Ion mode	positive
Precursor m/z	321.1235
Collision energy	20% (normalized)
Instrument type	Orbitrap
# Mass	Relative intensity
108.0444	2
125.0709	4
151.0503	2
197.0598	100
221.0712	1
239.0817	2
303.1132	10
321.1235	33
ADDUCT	[M+H]+
FORMULA	C19H16N2O3
CLASS	Diphenylethers
SMILES	c1cccc(Oc2ccccc2)c1C(=O)NN=Cc1ccc(C)o1
